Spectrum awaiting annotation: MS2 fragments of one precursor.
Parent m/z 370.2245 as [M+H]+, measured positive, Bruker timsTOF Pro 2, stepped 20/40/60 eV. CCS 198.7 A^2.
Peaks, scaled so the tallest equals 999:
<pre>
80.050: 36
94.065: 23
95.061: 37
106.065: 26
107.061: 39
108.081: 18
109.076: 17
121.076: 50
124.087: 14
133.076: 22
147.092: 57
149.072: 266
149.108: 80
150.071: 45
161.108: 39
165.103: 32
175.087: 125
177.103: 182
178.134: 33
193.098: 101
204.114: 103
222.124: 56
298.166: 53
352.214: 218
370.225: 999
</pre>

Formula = C20H27N5O2
Smiles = CC1Cc2c(nn(C)c2C(=O)N2CCc3c(ncn3C3CCC3)C2)C(C)O1
